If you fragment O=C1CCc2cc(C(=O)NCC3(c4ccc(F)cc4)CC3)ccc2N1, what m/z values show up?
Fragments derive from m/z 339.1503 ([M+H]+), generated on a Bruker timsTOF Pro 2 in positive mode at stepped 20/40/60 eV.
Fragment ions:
m/e                RelativeIntensity  label
--------------------------------------------------------
174.056            100                C10H8NO2+
118.066            16                 C8H8N+
146.061            11                 C9H8NO+
339.151            8                  C20H20FN2O2+
109.045            7                  C7H6F+
91.055             5                  C7H7+
117.058            5                  C8H7N+
121.045            4                  C8H6F+
CCS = 185.2
